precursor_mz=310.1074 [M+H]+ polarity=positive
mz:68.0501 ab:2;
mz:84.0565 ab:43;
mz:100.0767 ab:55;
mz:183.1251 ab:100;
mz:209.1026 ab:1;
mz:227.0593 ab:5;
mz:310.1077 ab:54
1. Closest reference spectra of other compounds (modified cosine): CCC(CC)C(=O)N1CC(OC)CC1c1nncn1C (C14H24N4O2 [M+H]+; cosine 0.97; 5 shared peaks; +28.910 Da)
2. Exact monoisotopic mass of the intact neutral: 309.0993
3. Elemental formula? C13H16ClN5O2
4. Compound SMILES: COC1CC(c2nncn2C)N(C(=O)c2cc(Cl)c[nH]2)C1
5. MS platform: Bruker timsTOF Pro 2
6. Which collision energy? 20 eV
7. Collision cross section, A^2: 174.9
